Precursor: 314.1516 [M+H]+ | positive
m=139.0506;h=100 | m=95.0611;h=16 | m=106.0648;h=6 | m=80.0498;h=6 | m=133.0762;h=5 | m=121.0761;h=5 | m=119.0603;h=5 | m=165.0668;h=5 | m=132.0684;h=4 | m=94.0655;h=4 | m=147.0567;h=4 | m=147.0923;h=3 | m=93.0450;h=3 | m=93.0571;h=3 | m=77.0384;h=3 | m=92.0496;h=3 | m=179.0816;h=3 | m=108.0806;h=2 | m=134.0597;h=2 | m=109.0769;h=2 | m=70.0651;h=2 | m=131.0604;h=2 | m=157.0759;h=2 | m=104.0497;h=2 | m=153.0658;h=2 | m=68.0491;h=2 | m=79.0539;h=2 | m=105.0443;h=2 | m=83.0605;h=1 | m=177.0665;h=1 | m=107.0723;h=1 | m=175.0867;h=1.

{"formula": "C14H20FN3O4", "precursor_ion": "C14H21FN3O4+", "fragments": "139.0506 C6H7N2O2+, 106.0648 C7H8N+, 80.0498 C5H6N+", "name": "3-{1-[(3-fluoropropoxy)carbonyl]piperidin-3-yl}-1-methyl-1H-pyrazole-5-carboxylic acid", "smiles": "c1c(C2CCCN(C(=O)OCCCF)C2)nn(C)c1C(=O)O", "instrument": "Bruker timsTOF Pro 2", "collision_energy": "60 eV", "ccs": "164.3"}
